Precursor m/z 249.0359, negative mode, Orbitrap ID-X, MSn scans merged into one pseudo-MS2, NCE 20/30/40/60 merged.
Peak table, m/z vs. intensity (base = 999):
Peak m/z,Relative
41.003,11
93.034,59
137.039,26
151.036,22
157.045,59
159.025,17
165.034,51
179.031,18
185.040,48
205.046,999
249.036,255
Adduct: [M-H]-
Formula: C13H8F2O3
Class: Benzenoids > Benzene and substituted derivatives > Biphenyls and derivatives
Groups: carboxylic acid, phenol, benzene ring, aryl fluoride
Name: diflunisal
Smiles: O=C(O)c1cc(-c2ccc(F)cc2F)ccc1O
